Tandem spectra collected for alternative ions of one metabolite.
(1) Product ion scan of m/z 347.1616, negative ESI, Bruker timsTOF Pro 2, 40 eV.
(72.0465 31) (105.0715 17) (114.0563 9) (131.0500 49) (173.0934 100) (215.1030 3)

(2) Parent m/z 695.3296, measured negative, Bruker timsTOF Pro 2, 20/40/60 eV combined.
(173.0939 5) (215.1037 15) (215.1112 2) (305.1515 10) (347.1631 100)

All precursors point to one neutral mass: 348.1689 from 347.1616 as [M-H]-; 348.1684 from 695.3296 as [2M-H]-.
Empirical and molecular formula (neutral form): C18H24N2O5. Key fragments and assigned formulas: from the [2M-H]- precursor, 347.1631 C18H23N2O5-, 305.1515 C16H21N2O4-, 215.1037 C9H15N2O4-, 173.0939 C7H13N2O3-. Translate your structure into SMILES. CC(=O)N(CC(=O)O)CC1CN(C(=O)Cc2ccccc2C)CCO1.
